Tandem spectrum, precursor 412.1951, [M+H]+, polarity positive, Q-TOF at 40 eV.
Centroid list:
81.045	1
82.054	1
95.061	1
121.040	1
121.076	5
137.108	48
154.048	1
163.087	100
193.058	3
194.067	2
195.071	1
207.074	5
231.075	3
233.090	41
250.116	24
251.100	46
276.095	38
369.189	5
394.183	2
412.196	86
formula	C22H23F2N5O
smiles	C(=O)(NC1CCc2nc(-c3ccc(F)cc3F)cn2C1)c1cnc2n1C(C)CCC2
